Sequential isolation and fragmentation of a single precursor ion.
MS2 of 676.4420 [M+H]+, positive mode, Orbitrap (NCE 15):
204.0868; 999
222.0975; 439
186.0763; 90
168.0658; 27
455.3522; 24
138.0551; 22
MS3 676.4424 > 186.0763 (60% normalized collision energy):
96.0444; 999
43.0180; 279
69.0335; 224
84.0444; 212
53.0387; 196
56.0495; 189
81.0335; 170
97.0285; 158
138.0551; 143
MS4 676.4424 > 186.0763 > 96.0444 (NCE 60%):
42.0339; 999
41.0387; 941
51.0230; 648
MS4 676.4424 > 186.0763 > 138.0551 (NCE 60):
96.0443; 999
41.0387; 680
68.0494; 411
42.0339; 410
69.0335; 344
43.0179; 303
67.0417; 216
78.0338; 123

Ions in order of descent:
C38H62NO9+ -(C30H50O5)-> C8H12NO4+ -(C3H6O3)-> C5H6NO+
C38H62NO9+ -(C30H50O5)-> C8H12NO4+ -(CH4O2)-> C7H8NO2+
Formula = C38H61NO9
Smiles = CC(=O)NC1C(OC2CCC3(C)C(CCC4(C)C3CC=C3C5CC(C)(C)CCC5(C(=O)O)C(O)CC34C)C2(C)C)OC(CO)C(O)C1O
